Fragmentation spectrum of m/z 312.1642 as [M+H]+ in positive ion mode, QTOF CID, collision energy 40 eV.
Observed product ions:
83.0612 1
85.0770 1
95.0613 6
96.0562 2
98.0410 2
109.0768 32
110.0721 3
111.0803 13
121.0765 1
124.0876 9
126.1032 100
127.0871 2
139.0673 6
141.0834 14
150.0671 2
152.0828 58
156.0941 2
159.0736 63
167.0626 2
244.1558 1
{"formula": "C14H19F2N5O", "smiles": "Cc1nn(C)c(NC(=O)Cc2c(C)nn(C(F)F)c2C)c1C"}
